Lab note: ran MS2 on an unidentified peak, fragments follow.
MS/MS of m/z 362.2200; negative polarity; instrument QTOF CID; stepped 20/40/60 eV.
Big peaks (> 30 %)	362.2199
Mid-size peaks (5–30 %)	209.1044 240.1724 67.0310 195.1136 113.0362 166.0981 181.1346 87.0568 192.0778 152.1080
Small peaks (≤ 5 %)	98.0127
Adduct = [M-H]-
Formula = C18H29N5O3
Smiles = CC(C(=O)N(C)CC(=O)NC(CC(N)=O)C1CCCCC1)n1cccn1
